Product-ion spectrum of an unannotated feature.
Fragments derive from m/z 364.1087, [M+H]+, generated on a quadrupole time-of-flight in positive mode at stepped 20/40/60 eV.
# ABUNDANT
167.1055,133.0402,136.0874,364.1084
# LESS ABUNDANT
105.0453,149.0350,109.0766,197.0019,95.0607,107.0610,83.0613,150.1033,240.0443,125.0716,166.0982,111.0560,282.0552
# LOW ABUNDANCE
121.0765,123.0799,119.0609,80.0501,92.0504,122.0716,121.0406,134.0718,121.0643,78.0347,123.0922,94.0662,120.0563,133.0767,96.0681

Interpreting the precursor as [M+H]+ gives M = 364.1087 - 1.0073, i.e. 363.1014 Da.
Filtering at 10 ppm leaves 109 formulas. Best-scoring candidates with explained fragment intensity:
C16H13N9S -0.1 ppm, 100%
C11H17N5O9 -3.3 ppm, 100%
C15H17N5O4S +3.6 ppm, 100%
Fragments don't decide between C15H17N5O4S and C16H13N9S here. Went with C15H17N5O4S (+3.6 ppm, RDBE 10).
Proposed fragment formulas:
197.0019 C7H5N2O3S+, loss of C8H13N3O
136.0874 C7H10N3+, loss of C8H8N2O4S
133.0402 C7H5N2O+, loss of C8H13N3O3S
109.0766 C6H9N2+, loss of C9H9N3O4S
105.0453 C6H5N2+, loss of C9H13N3O4S
Structural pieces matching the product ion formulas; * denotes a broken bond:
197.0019 *S(=O)(=O)c1ccc2[nH]c(=O)[nH]c2c1
133.0402 *c1ccc2[nH]c(=O)[nH]c2c1
109.0766 *CC(*)c1cnn(C)c1
105.0453 *CC(*)c1cnn(C)c1
Top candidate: 5-{[2-(1-methyl-1H-pyrazol-4-yl)morpholin-4-yl]sulfonyl}-2,3-dihydro-1H-1,3-benzodiazol-2-one, C15H17N5O4S, SMILES Cn1cc(C2CN(S(=O)(=O)c3ccc4[nH]c(=O)[nH]c4c3)CCO2)cn1
